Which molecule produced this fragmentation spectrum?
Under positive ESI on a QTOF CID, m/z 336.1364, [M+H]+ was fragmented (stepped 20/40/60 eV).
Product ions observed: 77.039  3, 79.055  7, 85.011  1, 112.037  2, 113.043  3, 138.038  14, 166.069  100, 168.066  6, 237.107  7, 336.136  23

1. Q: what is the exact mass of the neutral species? 335.1279
2. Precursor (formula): C14H21F3N3OS+
3. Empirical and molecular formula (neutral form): C14H20F3N3OS
4. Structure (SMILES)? CC(NC(=O)CCNCC(F)(F)F)c1nc2c(s1)CCCC2
5. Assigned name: N-[1-(4,5,6,7-tetrahydro-1,3-benzothiazol-2-yl)ethyl]-3-[(2,2,2-trifluoroethyl)amino]propanamide
